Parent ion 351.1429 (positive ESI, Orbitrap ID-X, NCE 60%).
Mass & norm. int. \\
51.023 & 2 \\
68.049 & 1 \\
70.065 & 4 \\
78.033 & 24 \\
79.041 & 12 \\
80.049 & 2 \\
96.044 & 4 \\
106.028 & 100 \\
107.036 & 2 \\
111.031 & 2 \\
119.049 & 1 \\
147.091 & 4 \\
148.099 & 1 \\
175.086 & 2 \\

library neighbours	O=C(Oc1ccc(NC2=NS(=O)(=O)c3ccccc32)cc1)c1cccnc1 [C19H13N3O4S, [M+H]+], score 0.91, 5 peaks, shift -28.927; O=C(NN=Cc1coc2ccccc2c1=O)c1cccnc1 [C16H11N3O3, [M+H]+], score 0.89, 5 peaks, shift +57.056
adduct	[M+Na]+
candidate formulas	C17H20N4O3 (+0.4 ppm), C9H24N6O5S (+2.4 ppm), C11H26Cl2N6O (-2.5 ppm), C11H21N8O2P (+3.6 ppm); 22 CHNOPSFCl formulas within 5 ppm
formula	C17H20N4O3
precursor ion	C17H20N4NaO3+
fragments	106.028 C6H4NO+; 96.044 C5H6NO+; 79.041 C5H5N+; 78.033 C5H4N+; 70.065 C4H8N+
rdbe	10
